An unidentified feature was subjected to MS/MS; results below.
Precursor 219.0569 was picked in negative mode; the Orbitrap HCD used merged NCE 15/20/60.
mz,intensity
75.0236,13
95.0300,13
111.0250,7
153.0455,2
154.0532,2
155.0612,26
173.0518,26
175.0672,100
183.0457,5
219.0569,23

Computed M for [M-H]-: 219.0569 + 1.0073 = 220.0642
Exam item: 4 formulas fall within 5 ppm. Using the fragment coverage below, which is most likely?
C6H10ClFN6 +1.0 ppm, 29%
C14H8N2O +2.3 ppm, 22%
C11H9FN2O2 -2.9 ppm, 97%
Checked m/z 175.0672 again - fits C10H8FN2- under C11H9FN2O2, nothing fits under C6H10ClFN6.
C11H9FN2O2 was retained as the molecular formula: -2.9 ppm, RDBE 8, best fragment agreement.
Peak-by-peak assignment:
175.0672 C10H8FN2-, loss of carbon dioxide (CO2)
173.0518 C10H6FN2-, loss of formic acid (or H2O + CO) (CH2O2)
155.0612 C10H7N2-, loss of CHFO2
95.0300 C6H4F-, loss of C5H4N2O2
75.0236 C6H3-, loss of C5H5FN2O2
Pieces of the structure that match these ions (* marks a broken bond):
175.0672 *c1ccc(F)cc1-c1cncn1C
173.0518 *c1ccc(F)cc1-c1cncn1C
155.0612 *c1ccc(*)c(-c2cncn2C)c1
95.0300 *c1ccc(F)cc1*
The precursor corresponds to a C11H9FN2O2 species with structure Cn1cncc1-c1cc(F)ccc1C(=O)O.
Caveat: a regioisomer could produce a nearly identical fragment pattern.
